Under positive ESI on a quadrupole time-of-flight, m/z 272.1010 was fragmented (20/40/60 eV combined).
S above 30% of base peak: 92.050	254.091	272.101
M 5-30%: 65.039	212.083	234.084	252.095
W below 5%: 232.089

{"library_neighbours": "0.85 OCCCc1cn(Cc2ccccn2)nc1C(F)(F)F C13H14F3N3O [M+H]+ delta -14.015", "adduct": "[M+H]+", "formula": "C12H12F3N3O", "precursor_ion": "C12H13F3N3O+", "fragments": "254.091 C12H11F3N3+, 252.095 C12H12F2N3O+, 234.084 C12H10F2N3+, 232.089 C12H11FN3O+, 212.083 C12H10N3O+", "smiles": "OCCc1cn(Cc2ccccn2)nc1C(F)(F)F"}
